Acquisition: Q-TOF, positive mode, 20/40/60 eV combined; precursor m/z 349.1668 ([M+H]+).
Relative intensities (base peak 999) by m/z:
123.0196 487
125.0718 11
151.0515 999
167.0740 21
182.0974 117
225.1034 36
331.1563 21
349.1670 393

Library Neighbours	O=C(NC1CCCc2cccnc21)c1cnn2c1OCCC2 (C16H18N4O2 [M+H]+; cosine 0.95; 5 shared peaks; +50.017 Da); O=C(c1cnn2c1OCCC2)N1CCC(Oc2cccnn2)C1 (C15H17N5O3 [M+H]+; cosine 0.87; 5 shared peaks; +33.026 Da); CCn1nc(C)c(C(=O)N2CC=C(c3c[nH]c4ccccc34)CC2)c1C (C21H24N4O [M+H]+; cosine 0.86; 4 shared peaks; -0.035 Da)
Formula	C20H20N4O2
Smiles	O=C(NC(Cc1ccccc1)c1ccccn1)c1cnn2c1OCCC2
Name	N-[2-phenyl-1-(pyridin-2-yl)ethyl]-5H,6H,7H-pyrazolo[3,2-b][1,3]oxazine-3-carboxamide
